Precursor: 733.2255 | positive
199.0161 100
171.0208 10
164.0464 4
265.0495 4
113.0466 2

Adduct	[2M+H]+
Neutral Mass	366.1095
Formula	C16H19ClN4O4
Fragments	199.0161 C9H8ClO3+, 171.0208 C8H8ClO2+
Smiles	COc1ccc(C(NC(=O)c2ncn(C(C)(C)C)n2)C(=O)O)cc1Cl
Instrument	Bruker timsTOF Pro 2
Collision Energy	60 eV
Ccs	277.7
